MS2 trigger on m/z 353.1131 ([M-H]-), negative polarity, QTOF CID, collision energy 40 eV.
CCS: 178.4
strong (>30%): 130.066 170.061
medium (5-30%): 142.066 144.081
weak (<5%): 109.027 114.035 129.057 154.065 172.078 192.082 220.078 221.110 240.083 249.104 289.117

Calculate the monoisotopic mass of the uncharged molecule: 354.1191. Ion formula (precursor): C17H16F3N2O3-. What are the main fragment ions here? 249.104 C16H13N2O-; 170.061 C11H8NO-; 144.081 C10H10N-; 142.066 C10H8N-; 130.066 C9H8N-. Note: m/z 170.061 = C11H8NO-. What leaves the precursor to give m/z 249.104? CH3F3O2. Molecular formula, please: C17H17F3N2O3. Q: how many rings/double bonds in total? 9. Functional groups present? carboxylic acid, amide, benzene ring, indole, pyrrolidine, trifluoromethyl. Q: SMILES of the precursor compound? Cc1cc2ccccc2n1CC(=O)N1CCC(C(=O)O)(C(F)(F)F)C1.
